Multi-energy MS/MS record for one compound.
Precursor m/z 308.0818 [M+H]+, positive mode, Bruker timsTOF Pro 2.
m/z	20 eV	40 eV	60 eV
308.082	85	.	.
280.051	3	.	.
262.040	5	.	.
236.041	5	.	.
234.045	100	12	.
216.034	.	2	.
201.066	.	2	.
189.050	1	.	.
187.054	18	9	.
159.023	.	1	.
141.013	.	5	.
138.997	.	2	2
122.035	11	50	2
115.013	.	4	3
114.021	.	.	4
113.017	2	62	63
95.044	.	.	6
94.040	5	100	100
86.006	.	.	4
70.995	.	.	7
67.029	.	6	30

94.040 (C4H4N3+) becomes the base peak at high energy, while 234.045 (C9H8N5OS+) holds that role at low energy.
Elemental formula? C12H13N5O3S. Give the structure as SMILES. CCOC(=O)Cc1csc(NC(=O)c2nccnc2N)n1.
